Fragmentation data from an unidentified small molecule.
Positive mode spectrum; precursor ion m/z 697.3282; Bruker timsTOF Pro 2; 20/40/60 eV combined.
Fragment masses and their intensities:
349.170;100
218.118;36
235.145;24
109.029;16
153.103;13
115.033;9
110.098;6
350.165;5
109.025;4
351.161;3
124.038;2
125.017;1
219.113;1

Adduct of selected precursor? [2M+H]+
Give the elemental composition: C17H24N4O2S
Give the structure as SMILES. CC(N)C1CCCN(C(=O)c2ccc(CSc3nccn3C)o2)C1
